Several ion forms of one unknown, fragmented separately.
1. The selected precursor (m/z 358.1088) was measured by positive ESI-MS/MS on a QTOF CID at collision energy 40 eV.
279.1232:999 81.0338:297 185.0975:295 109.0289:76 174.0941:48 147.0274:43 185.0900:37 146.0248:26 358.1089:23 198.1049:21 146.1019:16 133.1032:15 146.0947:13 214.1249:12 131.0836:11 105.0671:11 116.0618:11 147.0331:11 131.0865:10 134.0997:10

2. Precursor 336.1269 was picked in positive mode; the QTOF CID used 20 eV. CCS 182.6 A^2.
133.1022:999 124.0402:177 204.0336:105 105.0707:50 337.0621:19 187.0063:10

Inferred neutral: 335.1196 from 358.1088 as [M+Na]+, 335.1196 from 336.1269 as [M+H]+
- Top-ranked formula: C17H21NO4S
- What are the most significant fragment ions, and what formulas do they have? from the [M+Na]+ precursor, 279.1232 C16H18NNaO2+, 109.0289 C6H5O2+, 81.0338 C5H5O+
- Structure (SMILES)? CCc1ccc(C(C)NC(=O)c2ccc(CS(C)(=O)=O)o2)cc1
- Molecule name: N-[1-(4-ethylphenyl)ethyl]-5-(methanesulfonylmethyl)furan-2-carboxamide
